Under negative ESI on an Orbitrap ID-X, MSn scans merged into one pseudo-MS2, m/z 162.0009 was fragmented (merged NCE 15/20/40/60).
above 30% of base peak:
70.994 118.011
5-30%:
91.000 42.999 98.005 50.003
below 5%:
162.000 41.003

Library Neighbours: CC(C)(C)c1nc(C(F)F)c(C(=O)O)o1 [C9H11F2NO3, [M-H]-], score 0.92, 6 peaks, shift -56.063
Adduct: [M-H]-
Formula: C5H3F2NO3
Fragments: 118.011 C4H2F2NO-; 98.005 C4HFNO-; 50.003 C3N-
Neutral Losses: CO2 (carbon dioxide) to 118.011
Rdbe: 4
Groups: carboxylic acid
Smiles: O=C(O)c1ocnc1C(F)F
